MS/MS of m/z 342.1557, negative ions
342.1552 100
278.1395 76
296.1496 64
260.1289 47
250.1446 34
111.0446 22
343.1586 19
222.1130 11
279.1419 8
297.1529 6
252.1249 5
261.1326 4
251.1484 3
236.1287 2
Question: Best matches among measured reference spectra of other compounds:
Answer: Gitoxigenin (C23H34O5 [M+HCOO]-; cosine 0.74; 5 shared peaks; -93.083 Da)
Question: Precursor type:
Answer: [M+HCOO]-
Question: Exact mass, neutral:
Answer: 297.1576
Question: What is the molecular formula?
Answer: C15H23NO5
Question: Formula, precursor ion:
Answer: C16H24NO7-
Question: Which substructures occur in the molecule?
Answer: amide, alcohol
Question: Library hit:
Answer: (3R,4S,5R)-3,4,5-trihydroxy-N-(octahydro-1-benzofuran-4-yl)cyclohex-1-ene-1-carboxamide
Question: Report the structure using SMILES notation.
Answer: O=C(NC1CCCC2OCCC12)C1=CC(O)C(O)C(O)C1
Question: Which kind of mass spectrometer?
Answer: Bruker timsTOF Pro 2
Question: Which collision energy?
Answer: 20 eV
Question: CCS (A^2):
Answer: 180.8
